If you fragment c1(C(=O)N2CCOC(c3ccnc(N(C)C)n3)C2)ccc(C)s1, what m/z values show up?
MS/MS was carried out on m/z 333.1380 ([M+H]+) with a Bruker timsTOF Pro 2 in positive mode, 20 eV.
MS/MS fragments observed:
Abundant, above 30% of base peak: [333.1387 [C16H21N4O2S+] / 168.0486 [C8H10NOS+] / 125.0065 [C6H5OS+]]
Less abundant, 5-30%: [235.1195 [C11H15N4O2+] / 166.0985 [C8H12N3O+]]
Low abundance, below 5%: [105.0706 / 170.0453 / 262.1019 [C13H16N3OS+]]
Collision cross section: 179.5
